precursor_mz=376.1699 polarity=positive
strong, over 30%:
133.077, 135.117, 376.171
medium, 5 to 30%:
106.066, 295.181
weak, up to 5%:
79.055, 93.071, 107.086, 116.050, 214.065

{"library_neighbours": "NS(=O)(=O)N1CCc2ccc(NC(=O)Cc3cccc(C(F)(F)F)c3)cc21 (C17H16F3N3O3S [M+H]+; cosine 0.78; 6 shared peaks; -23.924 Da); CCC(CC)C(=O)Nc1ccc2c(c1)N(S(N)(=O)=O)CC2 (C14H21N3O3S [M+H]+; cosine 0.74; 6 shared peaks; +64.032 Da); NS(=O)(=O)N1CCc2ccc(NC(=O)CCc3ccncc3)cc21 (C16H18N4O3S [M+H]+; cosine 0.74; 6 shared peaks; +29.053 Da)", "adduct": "[M+H]+", "candidate_formulas": "C19H25N3O3S (+2.6 ppm), C14H31FNO5PS (-4.9 ppm), C15H27ClN5O2P (+9.4 ppm); 80 CHNOPSFCl formulas within 10 ppm", "formula": "C19H25N3O3S", "precursor_ion": "C19H26N3O3S+", "fragments": "295.181 C19H23N2O+, 135.117 C10H15+, 133.077 C8H9N2+", "smiles": "NS(=O)(=O)N1CCc2ccc(NC(=O)C3C4CC5CC(C4)CC3C5)cc21", "instrument": "Bruker timsTOF Pro 2", "collision_energy": "20/40/60 eV combined", "ccs": "192.5"}
